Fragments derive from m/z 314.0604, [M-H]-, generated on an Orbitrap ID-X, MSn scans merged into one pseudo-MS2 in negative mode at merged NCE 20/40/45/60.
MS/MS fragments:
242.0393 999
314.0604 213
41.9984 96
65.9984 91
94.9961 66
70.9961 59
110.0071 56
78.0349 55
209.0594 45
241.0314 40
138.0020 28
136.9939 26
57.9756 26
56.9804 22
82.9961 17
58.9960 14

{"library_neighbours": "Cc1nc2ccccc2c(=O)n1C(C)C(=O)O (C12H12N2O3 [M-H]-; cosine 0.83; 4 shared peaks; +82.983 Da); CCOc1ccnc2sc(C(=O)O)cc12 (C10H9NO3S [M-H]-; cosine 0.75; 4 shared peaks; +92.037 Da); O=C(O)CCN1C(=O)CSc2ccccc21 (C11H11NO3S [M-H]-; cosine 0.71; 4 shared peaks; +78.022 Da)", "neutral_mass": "315.0678", "candidate_formulas": "C15H13N3O3S (-0.3 ppm), C14H15ClFNO4 (+1.0 ppm), C10H20Cl2N3O2P (+2.1 ppm), C15H11ClFN5 (-3.3 ppm), C17H14ClNO3 (+4.6 ppm); 30 CHNOPSFCl formulas within 5 ppm", "formula": "C15H13N3O3S", "fragments": "242.0393 C12H8N3OS-, 78.0349 C5H4N-, 41.9984 CNO-", "smiles": "Cc1c(C(=O)OCC)sc2nc(-c3ccncc3)[nH]c(=O)c12"}
